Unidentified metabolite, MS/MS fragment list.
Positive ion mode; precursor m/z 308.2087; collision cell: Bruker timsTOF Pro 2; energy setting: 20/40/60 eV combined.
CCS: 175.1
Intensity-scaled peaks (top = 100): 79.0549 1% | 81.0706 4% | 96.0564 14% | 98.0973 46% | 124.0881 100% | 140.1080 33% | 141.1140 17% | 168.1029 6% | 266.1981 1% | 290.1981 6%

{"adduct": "[M+H]+", "formula": "C15H25N5O2", "smiles": "CCn1nc(C)c(CNC(=O)C(CC2CCC2)NC(C)=O)n1"}
